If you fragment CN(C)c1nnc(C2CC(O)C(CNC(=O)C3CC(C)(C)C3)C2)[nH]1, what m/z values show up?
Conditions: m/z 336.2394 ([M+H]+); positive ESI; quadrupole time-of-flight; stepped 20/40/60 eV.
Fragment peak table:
mass_to_charge = np.array([83.0861,125.0829,161.0834,163.0998,175.0988,176.1061,179.1304,189.1142,191.1301,208.1565,318.2291,336.2400])
intensity = np.array([39,24,24,132,108,89,90,21,876,165,999,485])
Ion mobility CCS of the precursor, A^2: 185.0
